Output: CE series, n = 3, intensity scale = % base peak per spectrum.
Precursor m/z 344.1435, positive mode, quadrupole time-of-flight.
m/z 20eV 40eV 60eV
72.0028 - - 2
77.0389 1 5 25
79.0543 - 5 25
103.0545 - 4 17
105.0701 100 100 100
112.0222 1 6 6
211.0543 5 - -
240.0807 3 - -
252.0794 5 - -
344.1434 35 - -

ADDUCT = [M+H]+
FRAGMENTS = 105.0701 C8H9+, 103.0545 C8H7+, 79.0543 C6H7+, 77.0389 C6H5+
FORMULA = C18H21N3O2S
SMILES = C(=O)(NCc1nc(C)cs1)C1CC(=O)N(Cc2ccc(C)cc2)C1
